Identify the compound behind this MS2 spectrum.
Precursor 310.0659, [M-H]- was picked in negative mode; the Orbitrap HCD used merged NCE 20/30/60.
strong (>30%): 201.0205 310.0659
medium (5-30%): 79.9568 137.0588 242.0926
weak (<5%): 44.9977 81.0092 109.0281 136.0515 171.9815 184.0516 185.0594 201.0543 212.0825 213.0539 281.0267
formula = C13H14FN3O3S
smiles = c1(OCC)ncc(NS(=O)(=O)Cc2ccccc2F)cn1
